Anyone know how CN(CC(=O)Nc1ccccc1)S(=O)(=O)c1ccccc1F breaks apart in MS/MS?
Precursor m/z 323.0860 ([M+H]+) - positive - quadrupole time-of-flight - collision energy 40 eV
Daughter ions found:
'75.023' '2', '95.029' '41', '111.024' '8', '123.036' '10', '158.992' '100', '202.034' '11'
CCS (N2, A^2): 168.6
